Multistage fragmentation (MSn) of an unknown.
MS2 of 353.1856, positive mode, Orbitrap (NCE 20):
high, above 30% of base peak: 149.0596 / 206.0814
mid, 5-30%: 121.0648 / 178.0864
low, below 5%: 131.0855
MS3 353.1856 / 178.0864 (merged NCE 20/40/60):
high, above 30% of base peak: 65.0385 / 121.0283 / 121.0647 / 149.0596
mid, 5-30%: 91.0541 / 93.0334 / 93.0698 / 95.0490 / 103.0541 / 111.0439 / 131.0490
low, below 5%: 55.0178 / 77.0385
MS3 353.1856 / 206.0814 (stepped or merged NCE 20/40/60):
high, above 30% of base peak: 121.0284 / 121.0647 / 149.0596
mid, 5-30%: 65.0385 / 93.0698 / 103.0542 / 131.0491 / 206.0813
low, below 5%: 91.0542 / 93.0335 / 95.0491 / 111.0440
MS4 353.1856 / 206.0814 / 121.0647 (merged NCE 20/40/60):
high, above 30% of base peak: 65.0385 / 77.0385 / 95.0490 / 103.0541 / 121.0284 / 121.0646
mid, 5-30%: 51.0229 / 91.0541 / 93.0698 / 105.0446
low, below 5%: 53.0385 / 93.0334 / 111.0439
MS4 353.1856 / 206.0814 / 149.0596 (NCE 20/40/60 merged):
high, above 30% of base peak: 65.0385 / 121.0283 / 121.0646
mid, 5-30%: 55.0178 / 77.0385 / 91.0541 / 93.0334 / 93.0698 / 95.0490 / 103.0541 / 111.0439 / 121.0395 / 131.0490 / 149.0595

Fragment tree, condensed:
C21H25N2O3+, minus C11H13NO gives C10H12NO2+
C21H25N2O3+, minus C10H13N gives C11H12NO3+, minus C3H3NO2 gives C8H9O+
C21H25N2O3+, minus C10H13N gives C11H12NO3+, minus C2H3NO gives C9H9O2+
1. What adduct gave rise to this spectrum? [M+H]+
2. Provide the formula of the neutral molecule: C21H24N2O3
3. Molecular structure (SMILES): c1(C2CC(NC(=O)CNC(=O)c3ccccc3OCC)C2)ccccc1
